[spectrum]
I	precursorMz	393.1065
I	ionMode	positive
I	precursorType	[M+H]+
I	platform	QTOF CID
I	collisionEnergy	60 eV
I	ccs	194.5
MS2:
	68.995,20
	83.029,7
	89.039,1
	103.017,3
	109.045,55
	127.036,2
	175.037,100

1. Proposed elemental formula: C19H15F3N2O4
2. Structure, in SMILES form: CN(Cc1ccc(OC(F)(F)F)cc1)C(=O)c1ccc2c(c1)C(=O)N(C)C2=O
